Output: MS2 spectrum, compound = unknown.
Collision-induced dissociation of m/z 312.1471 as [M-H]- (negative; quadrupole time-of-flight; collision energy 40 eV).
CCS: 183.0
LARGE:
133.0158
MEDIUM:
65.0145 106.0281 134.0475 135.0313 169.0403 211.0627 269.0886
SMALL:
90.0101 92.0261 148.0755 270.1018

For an [M-H]- ion, the uncharged species has mass 312.1471 + 1.0073 = 313.1544 Da.
27 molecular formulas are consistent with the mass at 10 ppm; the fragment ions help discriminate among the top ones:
C16H19N5O2 +1.6 ppm, 100%
C11H20ClN9 +4.3 ppm, 96%
C14H18F3N5 +9.4 ppm, 94%
Looks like C16H19N5O2 is the answer: fragments fit, +1.6 ppm, RDBE 10.
Given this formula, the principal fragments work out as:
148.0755 C9H10NO-, loss of C7H8N4O
135.0313 C5H3N4O-, loss of C11H15NO
134.0475 C5H4N5-, loss of C11H14O2
133.0158 C5HN4O-, loss of C11H17NO
90.0101 C4N3-, loss of C12H18N2O2
Formula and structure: C16H19N5O2; COc1cccc(CNC(=O)Nc2nn(C(C)C)cc2C#N)c1
